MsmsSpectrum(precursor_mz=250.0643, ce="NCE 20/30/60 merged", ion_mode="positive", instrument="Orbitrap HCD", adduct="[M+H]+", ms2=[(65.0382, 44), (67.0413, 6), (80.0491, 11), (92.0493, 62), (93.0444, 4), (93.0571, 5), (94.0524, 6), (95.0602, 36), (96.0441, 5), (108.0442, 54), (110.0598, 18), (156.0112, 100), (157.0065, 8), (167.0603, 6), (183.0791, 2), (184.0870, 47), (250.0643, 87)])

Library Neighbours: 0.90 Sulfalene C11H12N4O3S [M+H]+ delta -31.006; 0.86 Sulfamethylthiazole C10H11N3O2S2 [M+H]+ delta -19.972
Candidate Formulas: C11H11N3O2S (-0.7 ppm), C10H13ClFNO3 (+0.9 ppm), C19H7N (-3.3 ppm), C5H14Cl2FN5O (+4.3 ppm); 15 CHNOPSFCl formulas within 5 ppm
Formula: C11H11N3O2S
Fragments: 157.0065 C5H5N2O2S+; 156.0112 C6H6NO2S+; 95.0602 C5H7N2+; 92.0493 C6H6N+; 80.0491 C5H6N+
Smiles: Nc1ccc(S(=O)(=O)Nc2ccccn2)cc1
Name: sulfapyridine
